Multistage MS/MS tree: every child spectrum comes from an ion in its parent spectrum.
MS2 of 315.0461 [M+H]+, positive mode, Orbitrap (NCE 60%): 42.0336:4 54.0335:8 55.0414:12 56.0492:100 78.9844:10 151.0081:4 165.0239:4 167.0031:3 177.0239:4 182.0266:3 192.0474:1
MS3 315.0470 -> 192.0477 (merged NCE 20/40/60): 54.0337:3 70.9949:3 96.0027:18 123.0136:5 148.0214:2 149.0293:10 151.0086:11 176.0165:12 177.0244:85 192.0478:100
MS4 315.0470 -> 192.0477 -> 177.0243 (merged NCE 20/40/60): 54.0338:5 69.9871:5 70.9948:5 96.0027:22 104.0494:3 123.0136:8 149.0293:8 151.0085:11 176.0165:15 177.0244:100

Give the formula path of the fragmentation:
C12H15N2O4S2+ -(C2H5NO3S)-> C10H10NOS+ -(CH3)-> C9H7NOS+
Q: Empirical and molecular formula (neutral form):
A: C12H14N2O4S2
Q: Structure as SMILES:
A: COc1cccc2sc(OC3CN(S(C)(=O)=O)C3)nc12
